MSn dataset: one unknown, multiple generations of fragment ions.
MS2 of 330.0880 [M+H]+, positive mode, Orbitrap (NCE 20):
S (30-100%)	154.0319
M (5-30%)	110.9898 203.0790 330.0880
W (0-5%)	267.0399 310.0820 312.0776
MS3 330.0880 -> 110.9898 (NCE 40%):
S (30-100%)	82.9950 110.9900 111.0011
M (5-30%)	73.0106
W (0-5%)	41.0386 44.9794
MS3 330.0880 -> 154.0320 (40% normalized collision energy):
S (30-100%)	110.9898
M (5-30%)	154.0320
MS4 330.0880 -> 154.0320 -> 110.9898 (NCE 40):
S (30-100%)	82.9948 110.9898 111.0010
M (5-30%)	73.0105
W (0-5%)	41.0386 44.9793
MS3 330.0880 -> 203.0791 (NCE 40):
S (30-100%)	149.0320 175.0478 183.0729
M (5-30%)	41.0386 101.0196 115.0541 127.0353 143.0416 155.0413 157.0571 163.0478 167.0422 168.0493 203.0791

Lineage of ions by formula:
C14H15F3N3OS+ -(C9H12F3N3)-> C5H3OS+
C14H15F3N3OS+ -(C7H7F3N2)-> C7H8NOS+ -(C2H5N)-> C5H3OS+
C14H15F3N3OS+ -(C5H5NOS)-> C9H10F3N2+
Formula	C14H14F3N3OS
Smiles	O=C(NCCn1nc(C(F)(F)F)cc1C1CC1)c1ccsc1
